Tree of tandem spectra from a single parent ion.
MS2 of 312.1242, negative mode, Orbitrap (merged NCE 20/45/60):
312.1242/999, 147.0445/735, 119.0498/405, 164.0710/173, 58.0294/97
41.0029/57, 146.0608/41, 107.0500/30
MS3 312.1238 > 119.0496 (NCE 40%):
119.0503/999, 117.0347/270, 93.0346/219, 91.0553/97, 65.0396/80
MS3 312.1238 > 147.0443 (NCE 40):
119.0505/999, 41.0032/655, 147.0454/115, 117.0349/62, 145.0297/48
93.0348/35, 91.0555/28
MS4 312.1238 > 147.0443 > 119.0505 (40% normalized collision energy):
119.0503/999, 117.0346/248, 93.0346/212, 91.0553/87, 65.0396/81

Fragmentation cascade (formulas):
C18H18NO4- -(C10H11NO3)-> C8H7O-
C18H18NO4- -(C9H11NO2)-> C9H7O2- -(CO)-> C8H7O-
ADDUCT	[M-H]-
FORMULA	C18H19NO4
SMILES	O=C(NCCc1ccc2c(c1)OCO2)c1ccccc1CCO
NAME	N-[2-(1,3-benzodioxol-5-yl)ethyl]-2-(2-hydroxyethyl)benzamide
